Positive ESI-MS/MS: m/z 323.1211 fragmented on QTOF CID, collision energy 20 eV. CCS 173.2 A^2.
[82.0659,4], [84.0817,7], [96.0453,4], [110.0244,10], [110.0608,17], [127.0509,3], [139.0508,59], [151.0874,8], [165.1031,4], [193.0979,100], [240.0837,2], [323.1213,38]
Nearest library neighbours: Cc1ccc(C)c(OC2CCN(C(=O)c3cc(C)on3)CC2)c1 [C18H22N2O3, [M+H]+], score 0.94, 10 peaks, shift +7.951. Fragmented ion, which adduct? [M+H]+. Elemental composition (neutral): C16H16F2N2O3. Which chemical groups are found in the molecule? amide, benzene ring, piperidine, aryl fluoride. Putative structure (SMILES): Cc1cc(C(=O)N2CCC(Oc3ccc(F)cc3F)CC2)no1.
